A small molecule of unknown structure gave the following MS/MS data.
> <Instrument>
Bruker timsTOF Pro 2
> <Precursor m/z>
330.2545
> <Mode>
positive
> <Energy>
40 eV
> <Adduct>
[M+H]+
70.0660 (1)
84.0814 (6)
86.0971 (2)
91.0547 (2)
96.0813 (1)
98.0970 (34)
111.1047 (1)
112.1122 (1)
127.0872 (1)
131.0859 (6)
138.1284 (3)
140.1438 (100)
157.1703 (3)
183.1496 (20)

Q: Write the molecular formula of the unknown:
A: C20H31N3O
Q: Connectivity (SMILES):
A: CCCCN1CCC(NC(=O)NC2CC(c3ccccc3)C2)CC1
